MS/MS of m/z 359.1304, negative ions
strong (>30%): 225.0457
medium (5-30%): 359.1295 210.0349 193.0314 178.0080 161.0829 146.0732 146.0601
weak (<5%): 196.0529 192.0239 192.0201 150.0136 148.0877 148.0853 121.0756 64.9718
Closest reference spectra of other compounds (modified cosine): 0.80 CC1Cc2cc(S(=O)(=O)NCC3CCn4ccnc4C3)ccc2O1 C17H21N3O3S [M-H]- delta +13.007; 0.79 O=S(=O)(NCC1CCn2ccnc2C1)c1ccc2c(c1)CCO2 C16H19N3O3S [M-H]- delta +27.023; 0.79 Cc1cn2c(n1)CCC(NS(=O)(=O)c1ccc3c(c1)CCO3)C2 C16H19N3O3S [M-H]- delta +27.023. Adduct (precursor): [M-H]-. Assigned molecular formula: C16H20N6O2S. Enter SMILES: Cc1nn(C)c2ncc(S(=O)(=O)NCC3CCn4ccnc4C3)cc12. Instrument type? Bruker timsTOF Pro 2. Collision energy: 40 eV. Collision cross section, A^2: 190.1.
